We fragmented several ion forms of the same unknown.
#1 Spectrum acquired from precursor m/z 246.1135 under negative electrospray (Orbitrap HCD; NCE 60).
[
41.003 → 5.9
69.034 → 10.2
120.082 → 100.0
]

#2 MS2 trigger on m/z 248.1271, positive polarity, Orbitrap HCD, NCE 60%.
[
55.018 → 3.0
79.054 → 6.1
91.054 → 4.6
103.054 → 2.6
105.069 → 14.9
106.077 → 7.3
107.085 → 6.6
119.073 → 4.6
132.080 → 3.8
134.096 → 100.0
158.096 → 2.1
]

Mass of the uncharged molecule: 247.1208 from 246.1135 as [M-H]-; 247.1198 from 248.1271 as [M+H]+.
FORMULA	C14H17NO3
FRAGMENTS	from the [M+H]+ precursor, 134.096 C9H12N+; 107.085 C8H11+; 106.077 C8H10+; 105.069 C8H9+; 91.054 C7H7+
SMILES	O=C1CCC(C(=O)O)CN1c1ccc(C)c(C)c1
